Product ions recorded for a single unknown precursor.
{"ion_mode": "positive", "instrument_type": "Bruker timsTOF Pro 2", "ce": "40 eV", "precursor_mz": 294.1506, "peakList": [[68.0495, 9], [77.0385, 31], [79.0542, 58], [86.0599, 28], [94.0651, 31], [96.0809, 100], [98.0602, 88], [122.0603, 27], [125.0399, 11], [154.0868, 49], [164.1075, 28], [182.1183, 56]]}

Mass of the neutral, [M+H]+ basis: 294.1506 - 1.0073 = 293.1433 Da
Elemental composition C16H20FNO3 (+2.1 ppm, RDBE 7), picked from 18 formulas within 10 ppm.
Product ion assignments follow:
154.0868 C8H12NO2+, loss of C8H9FO
98.0602 C5H8NO+, loss of C11H13FO2
96.0809 C6H10N+, loss of C10H11FO3
79.0542 C6H7+, loss of C10H14FNO3
77.0385 C6H5+, loss of C10H16FNO3; phenyl
Proposed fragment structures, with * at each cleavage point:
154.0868 *CC(=O)N1CC(O)C2(CC2)C1
96.0809 *C1CN(*)CC12CC2
79.0542 *c1ccccc1*
77.0385 *c1ccccc1*
Output: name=4-(2-fluorophenoxy)-1-{7-hydroxy-5-azaspiro[2.4]heptan-5-yl}butan-1-one; formula=C16H20FNO3; smiles=O=C(CCCOc1ccccc1F)N1CC(O)C2(CC2)C1
